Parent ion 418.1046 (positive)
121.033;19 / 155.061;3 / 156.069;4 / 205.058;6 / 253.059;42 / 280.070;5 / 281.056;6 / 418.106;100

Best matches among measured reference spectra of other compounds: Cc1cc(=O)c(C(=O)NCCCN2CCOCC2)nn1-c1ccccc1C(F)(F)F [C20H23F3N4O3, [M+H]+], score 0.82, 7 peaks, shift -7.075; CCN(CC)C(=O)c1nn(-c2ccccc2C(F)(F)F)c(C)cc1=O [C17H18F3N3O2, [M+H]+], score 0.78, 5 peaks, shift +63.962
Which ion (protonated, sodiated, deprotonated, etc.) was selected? [M+H]+
What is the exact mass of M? 417.0970
Possible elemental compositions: C17H18F3N3O4S (+0.7 ppm), C13H21ClFN3O9 (+5.5 ppm), C15H17F6N3O2S (+6.6 ppm), C16H19ClF2N5O2P (+9.7 ppm); 219 CHNOPSFCl formulas within 10 ppm
Give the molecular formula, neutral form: C17H18F3N3O4S
Which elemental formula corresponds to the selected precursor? C17H19F3N3O4S+
Which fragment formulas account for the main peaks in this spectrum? 280.070 C13H9F3N3O+, 253.059 C12H8F3N2O+, 121.033 C4H9O2S+
Best-matching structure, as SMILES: c1(=O)cc(C)n(-c2cccc(C(F)(F)F)c2)nc1C(=O)NCCCS(C)(=O)=O
MS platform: Bruker timsTOF Pro 2
Which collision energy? 20/40/60 eV combined
Collision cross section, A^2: 185.3
